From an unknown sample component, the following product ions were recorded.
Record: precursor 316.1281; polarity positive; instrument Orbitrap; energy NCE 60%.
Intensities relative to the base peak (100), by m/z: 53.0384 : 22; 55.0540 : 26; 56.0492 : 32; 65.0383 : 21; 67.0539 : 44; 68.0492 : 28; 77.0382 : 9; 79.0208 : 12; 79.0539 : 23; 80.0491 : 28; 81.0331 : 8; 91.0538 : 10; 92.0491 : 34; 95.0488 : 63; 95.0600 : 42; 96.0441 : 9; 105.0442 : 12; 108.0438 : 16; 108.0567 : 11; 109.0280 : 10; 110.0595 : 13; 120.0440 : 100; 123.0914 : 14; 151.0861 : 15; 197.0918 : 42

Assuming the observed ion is [M+H]+, M is 316.1281 - 1.0073 = 315.1208 Da.
Tolerance 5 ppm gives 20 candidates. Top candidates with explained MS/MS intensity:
C10H18N7O3P -0.2 ppm, 98%
C11H18ClN7O2 -0.7 ppm, 98%
C9H14FN9O3 +1.5 ppm, 98%
C16H17N3O4 -3.4 ppm, 98%
Tie-break: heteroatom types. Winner C16H17N3O4 (-3.4 ppm, RDBE 10); runner-up C10H18N7O3P needs more element kinds.
Observed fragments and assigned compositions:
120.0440 C7H6NO+, loss of C9H12N2O3
95.0600 C5H7N2+, loss of C11H11NO4
95.0488 C6H7O+, loss of C10H11N3O3
92.0491 C6H6N+, loss of C10H12N2O4
79.0539 C6H7+, loss of C10H11N3O4
Q: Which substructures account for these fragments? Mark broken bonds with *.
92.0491 *Nc1ccc(*)cc1
79.0539 *c1ccc(*)cc1
So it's CCc1n[nH]c(=O)c(C(=O)Nc2ccc(C(=O)O)cc2)c1CC, which fits C16H17N3O4.
